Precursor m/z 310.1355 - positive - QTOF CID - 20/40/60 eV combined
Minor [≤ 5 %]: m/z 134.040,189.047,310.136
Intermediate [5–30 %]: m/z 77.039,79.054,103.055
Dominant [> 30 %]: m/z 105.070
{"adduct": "[M+H]+", "candidate_formulas": "C9H19N5O7 (-0.7 ppm), C18H16FN3O (+1.6 ppm), C13H19N5O2S (+7.4 ppm), C12H21ClFN3O3 (+8.7 ppm); 33 CHNOPSFCl formulas within 10 ppm", "formula": "C18H16FN3O", "diagnostic_ions": "77.039 = phenyl", "groups": "amide, benzene ring, pyrazole, aryl fluoride", "smiles": "Cc1cccc(CNC(=O)c2ccn(-c3ccccc3F)n2)c1"}
